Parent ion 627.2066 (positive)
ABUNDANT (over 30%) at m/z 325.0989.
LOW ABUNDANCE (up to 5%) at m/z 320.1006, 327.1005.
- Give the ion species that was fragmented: [2M+Na]+
- What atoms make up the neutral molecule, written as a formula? C16H18N2O2S
- Ion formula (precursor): C32H36N4NaO4S2+
- MS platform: Bruker timsTOF Pro 2
- CE: 20 eV
- CCS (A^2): 229.5
